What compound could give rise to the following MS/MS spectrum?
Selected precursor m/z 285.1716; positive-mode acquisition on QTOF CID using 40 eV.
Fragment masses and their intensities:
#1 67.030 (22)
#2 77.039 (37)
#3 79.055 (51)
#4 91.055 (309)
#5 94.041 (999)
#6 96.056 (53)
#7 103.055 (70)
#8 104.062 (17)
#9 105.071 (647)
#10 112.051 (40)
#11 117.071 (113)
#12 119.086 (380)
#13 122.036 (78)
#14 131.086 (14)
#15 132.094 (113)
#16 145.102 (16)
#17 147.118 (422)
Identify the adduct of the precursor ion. [M+H]+
Major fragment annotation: 147.118 C11H15+; 132.094 C10H12+; 122.036 C5H4N3O+; 119.086 C9H11+; 117.071 C9H9+; 105.071 C8H9+; 94.041 C4H4N3+; 91.055 C7H7+
Loss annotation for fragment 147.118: C5H6N4O
Formula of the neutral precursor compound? C16H20N4O
Compute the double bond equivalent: 9
Does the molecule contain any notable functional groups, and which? amide, aniline nitrogen, benzene ring
2D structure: c1cc(CCNC(=O)c2nccnc2N)ccc1C(C)C
Which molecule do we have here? 3-amino-N-{2-[4-(propan-2-yl)phenyl]ethyl}pyrazine-2-carboxamide
